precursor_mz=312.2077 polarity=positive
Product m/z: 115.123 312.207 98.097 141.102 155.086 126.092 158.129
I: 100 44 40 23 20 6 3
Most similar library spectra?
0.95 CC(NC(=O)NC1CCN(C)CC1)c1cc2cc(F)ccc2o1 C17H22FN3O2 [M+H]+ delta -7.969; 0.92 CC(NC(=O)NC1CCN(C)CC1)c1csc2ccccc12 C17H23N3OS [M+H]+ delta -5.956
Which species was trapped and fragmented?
[M+H]+
So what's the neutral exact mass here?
311.1998
Candidate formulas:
C19H25N3O (+2.1 ppm), C13H27F2N3O3 (-5.2 ppm), C14H31FNO3P (-6.9 ppm); 16 CHNOPSFCl formulas within 10 ppm
Which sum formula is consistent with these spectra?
C19H25N3O
Mass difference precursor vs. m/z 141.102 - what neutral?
C12H13N
Detected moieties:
tertiary amine; urea; benzene ring; piperidine
Name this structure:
3-(1-methylpiperidin-3-yl)-1-[1-(naphthalen-1-yl)ethyl]urea
SMILES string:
CC(NC(=O)NC1CCCN(C)C1)c1cccc2ccccc12
Instrument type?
Bruker timsTOF Pro 2
CE:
20 eV
CCS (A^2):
178.4
